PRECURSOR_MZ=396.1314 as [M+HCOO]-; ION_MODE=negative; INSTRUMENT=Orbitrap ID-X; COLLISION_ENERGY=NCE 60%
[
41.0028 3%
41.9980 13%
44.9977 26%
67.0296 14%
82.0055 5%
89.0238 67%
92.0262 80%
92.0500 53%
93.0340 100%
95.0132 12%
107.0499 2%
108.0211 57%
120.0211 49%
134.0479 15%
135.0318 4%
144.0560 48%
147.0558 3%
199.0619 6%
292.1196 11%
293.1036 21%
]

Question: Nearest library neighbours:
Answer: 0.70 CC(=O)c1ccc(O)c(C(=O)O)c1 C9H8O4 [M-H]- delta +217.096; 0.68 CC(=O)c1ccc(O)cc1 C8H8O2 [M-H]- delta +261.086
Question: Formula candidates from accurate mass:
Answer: C18H17N5O3 (+0.2 ppm), C10H18F5N5O3 (+0.6 ppm), C15H26FNO3S2 (-1.8 ppm), C13H26ClF3NO2P (-2.8 ppm), C15H23F2NO4S (+4.6 ppm); 31 CHNOPSFCl formulas within 5 ppm
Question: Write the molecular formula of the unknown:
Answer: C18H17N5O3
Question: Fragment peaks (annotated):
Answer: 293.1036 C16H13N4O2-, 144.0560 C8H6N3-, 93.0340 C6H5O-, 92.0500 C6H6N-, 67.0296 C3H3N2-
Question: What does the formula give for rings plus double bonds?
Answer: 13
Question: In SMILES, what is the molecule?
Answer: c1nccn1-c1cc(CNC(=O)c2ccc(OCC(N)=O)cc2)ccn1
